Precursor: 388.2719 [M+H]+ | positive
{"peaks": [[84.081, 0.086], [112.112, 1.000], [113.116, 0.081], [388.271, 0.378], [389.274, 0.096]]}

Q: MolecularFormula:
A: C21H33N5O2
Q: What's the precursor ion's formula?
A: C21H34N5O2+
Q: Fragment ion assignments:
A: 112.112 C7H14N+, 84.081 C5H10N+
Q: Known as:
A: N-[1-(1-ethylpiperidine-2-carbonyl)azepan-4-yl]-N-[(pyrimidin-5-yl)methyl]acetamide
Q: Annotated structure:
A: CCN1CCCCC1C(=O)N1CCCC(N(Cc2cncnc2)C(C)=O)CC1
Q: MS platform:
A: Bruker timsTOF Pro 2
Q: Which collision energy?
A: stepped 20/40/60 eV
Q: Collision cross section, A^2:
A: 196.2
